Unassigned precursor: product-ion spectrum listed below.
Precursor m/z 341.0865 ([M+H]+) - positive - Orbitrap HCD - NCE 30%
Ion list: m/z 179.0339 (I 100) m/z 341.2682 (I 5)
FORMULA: C15H16O9
SMILES: o1c(=O)ccc2cc(O)c(OC3OC(CO)C(O)C(O)C3O)cc12
NAME: Cichoriin
